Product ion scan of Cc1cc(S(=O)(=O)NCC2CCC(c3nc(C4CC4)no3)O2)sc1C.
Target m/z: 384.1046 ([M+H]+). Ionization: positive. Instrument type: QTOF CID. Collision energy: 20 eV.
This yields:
82.066:43 174.989:149 190.018:26 192.114:90 210.096:76 272.071:999 274.058:96 384.105:385
CCS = 186.5
